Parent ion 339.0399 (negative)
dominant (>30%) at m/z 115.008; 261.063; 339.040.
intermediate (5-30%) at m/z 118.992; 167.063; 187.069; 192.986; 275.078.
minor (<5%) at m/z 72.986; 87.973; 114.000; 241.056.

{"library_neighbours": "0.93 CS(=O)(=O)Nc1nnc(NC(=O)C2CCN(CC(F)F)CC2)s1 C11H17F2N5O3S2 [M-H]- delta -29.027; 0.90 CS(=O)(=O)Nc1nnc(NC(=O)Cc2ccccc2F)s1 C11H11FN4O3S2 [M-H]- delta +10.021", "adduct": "[M-H]-", "candidate_formulas": "C10H14F2N4O3S2 (-1.1 ppm), C17H18Cl2OS (+4.8 ppm), C8H13F4N2O6P (+7.2 ppm), C18H13O5P (-8.5 ppm); 128 CHNOPSFCl formulas within 10 ppm", "formula": "C10H14F2N4O3S2", "fragments": "261.063 C9H11F2N4OS-, 192.986 C3H5N4O2S2-, 115.008 C2H3N4S-", "smiles": "CS(=O)(=O)Nc1nnc(NC(=O)C2CCCC(F)(F)C2)s1", "instrument": "Bruker timsTOF Pro 2", "collision_energy": "stepped 20/40/60 eV", "ccs": "185.5"}
